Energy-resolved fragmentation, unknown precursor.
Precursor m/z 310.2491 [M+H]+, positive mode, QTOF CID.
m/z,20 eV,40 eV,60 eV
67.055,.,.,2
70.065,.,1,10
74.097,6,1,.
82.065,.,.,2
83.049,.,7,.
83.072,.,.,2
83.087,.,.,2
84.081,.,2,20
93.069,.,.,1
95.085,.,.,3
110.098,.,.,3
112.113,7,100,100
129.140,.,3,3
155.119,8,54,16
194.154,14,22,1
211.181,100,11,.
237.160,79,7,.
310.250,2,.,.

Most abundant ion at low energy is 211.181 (C12H23N2O+); at high energy it is 112.113 (C7H14N+).
Peak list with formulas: 237.160 C13H21N2O2+, 211.181 C12H23N2O+, 194.154 C12H20NO+, 155.119 C8H15N2O+, 112.113 C7H14N+, 84.081 C5H10N+, 70.065 C4H8N+. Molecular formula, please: C17H31N3O2. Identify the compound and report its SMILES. CC(NC(=O)NC(C)(C)C)C1CCCN(C(=O)C2CCC2)C1.
